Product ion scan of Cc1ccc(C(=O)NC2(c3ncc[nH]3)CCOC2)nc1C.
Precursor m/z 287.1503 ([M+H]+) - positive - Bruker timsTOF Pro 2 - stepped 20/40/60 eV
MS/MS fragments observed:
M/Z, Abund
151.0873, 100
106.0657, 74
137.0716, 54
287.1511, 47
109.0767, 37
134.0608, 24
79.0545, 14
77.0390, 12
108.0684, 10
81.0452, 8
109.0402, 8
CCS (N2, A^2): 168.1
